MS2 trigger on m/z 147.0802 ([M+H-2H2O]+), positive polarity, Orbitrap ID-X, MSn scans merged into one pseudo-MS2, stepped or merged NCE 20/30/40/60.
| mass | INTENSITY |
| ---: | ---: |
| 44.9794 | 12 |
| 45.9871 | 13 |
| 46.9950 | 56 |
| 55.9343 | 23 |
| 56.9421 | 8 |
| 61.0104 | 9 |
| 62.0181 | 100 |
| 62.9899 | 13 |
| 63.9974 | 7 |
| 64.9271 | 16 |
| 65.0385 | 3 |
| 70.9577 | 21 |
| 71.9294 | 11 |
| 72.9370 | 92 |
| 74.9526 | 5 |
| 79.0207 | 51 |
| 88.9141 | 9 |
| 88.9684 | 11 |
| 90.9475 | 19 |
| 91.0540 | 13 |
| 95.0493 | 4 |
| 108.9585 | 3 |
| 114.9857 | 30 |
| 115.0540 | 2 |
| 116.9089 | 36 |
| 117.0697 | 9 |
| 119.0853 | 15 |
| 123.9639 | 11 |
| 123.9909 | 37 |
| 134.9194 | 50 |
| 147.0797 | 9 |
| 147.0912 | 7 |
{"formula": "C10H14O3", "fragments": "119.0853 C9H11+; 117.0697 C9H9+; 95.0493 C6H7O+; 91.0540 C7H7+; 65.0385 C5H5+", "smiles": "Cc1ccccc1OCC(O)CO"}
